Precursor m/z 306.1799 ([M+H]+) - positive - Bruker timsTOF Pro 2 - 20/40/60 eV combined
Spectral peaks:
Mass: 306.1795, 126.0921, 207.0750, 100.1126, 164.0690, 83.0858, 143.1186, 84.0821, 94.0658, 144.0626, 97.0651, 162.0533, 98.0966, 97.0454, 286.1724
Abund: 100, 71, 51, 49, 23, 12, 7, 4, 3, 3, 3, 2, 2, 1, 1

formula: C14H22F3N3O
smiles: C(F)(F)(F)C12CNCC1(CNC(=O)N1CCC(C)CC1)C2
